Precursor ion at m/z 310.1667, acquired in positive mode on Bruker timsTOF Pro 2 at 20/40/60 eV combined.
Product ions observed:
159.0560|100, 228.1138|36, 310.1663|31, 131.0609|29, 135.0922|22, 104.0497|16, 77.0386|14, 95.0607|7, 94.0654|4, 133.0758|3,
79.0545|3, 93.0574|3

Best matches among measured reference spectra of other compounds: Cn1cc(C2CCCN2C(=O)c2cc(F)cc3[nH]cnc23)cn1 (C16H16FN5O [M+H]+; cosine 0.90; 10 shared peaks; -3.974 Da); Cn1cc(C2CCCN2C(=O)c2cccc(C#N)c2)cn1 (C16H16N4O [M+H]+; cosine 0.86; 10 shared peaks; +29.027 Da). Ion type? [M+H]+. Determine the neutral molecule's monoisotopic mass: 309.1590. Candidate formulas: C17H19N5O (+1.5 ppm), C9H23N7O3S (+3.6 ppm), C13H27NO5S (-5.1 ppm); 21 CHNOPSFCl formulas within 10 ppm. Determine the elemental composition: C17H19N5O. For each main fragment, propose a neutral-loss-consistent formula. 228.1138 C13H14N3O+; 159.0560 C9H7N2O+; 131.0609 C8H7N2+. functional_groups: amide, pyridine, pyrrolidine, imidazole, pyrazole. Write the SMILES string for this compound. O=C(c1cn2ccc(C)cc2n1)N1CCCC1c1cnn(C)c1.
